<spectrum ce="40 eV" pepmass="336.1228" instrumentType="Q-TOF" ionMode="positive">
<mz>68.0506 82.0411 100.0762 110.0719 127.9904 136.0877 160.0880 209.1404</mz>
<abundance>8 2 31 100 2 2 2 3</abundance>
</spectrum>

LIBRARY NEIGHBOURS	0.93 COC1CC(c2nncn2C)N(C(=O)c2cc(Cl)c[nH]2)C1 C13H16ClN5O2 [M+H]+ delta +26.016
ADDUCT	[M+H]+
NEUTRAL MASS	335.1149
CANDIDATE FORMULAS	C15H18ClN5O2 (+1.9 ppm), C18H16F3NO2 (+6.6 ppm), C16H13N7O2 (+7.3 ppm), C16H21N3OS2 (+8.7 ppm); 67 CHNOPSFCl formulas within 10 ppm
FORMULA	C15H18ClN5O2
PRECURSOR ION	C15H19ClN5O2+
FRAGMENTS	110.0719 C5H8N3+, 100.0762 C5H10NO+, 68.0506 C4H6N+
GROUPS	amide, methoxy, pyrrolidine, aryl chloride
SMILES	COC1CC(c2nnc3n2CCC3)N(C(=O)c2cc(Cl)c[nH]2)C1
